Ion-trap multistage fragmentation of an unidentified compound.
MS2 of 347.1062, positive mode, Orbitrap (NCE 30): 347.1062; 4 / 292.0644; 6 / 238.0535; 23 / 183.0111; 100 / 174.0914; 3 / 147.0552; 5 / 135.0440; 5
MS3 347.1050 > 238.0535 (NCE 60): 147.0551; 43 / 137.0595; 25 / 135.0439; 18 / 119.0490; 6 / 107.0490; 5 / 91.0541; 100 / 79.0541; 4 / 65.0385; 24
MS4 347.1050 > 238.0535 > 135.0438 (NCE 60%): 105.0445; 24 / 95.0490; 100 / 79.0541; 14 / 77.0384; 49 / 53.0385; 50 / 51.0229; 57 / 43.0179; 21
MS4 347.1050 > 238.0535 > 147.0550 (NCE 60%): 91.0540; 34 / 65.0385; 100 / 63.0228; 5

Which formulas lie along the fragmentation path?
C17H19N2O4S+ -(C6H7NO)-> C11H12NO3S+
ADDUCT: [M+H]+
FORMULA: C17H18N2O4S
SMILES: Cc1cc(OC2CN(S(=O)(=O)c3ccc4c(c3)CCO4)C2)ccn1
